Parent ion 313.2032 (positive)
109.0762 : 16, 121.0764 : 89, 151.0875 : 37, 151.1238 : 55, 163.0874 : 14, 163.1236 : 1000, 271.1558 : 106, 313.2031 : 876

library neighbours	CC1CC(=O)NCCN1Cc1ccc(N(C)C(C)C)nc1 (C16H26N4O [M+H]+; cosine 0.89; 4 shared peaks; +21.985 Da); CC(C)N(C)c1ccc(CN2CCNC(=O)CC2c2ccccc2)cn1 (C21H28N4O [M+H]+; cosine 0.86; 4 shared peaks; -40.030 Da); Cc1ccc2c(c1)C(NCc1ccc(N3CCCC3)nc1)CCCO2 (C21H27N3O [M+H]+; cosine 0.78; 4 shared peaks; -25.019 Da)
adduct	[M+H]+
formula	C18H24N4O
fragments	271.1558 C15H19N4O+; 163.1236 C10H15N2+; 151.1238 C9H15N2+; 151.0875 C8H11N2O+; 121.0764 C7H9N2+
rdbe	9
smiles	CC(=O)Nc1cccc(NCc2ccc(N(C)C(C)C)nc2)c1
name	N-{3-[({6-[methyl(propan-2-yl)amino]pyridin-3-yl}methyl)amino]phenyl}acetamide
instrument	Bruker timsTOF Pro 2
collision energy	20 eV
ccs	173.9
